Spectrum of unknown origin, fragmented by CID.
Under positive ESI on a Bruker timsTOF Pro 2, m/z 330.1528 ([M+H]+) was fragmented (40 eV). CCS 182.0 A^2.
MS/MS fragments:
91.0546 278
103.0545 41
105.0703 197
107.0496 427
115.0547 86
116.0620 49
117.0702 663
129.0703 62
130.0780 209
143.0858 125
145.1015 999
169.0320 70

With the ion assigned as [M+H]+, the free molecule has mass 330.1528 - 1.0073 = 329.1455.
Taking C19H23NO2S from the 45 candidates at 10 ppm (+1.7 ppm error, RDBE 9).
Breaking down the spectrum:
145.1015 C11H13+, loss of C8H11NO2S
143.0858 C11H11+, loss of C8H13NO2S
130.0780 C10H10+, loss of C9H14NO2S
117.0702 C9H9+, loss of C10H15NO2S
115.0547 C9H7+, loss of C10H17NO2S
105.0703 C8H9+, loss of C11H15NO2S
91.0546 C7H7+, loss of C12H17NO2S; benzyl/tropylium
Annotation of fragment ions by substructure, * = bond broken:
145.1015 *C1CCc2ccccc2CC1
143.0858 *C1CCc2ccccc2CC1
130.0780 *CCc1ccccc1CC*
Structure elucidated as CS(=O)(=O)c1ccc(CNC2CCc3ccccc3CC2)cc1; its formula is C19H23NO2S.
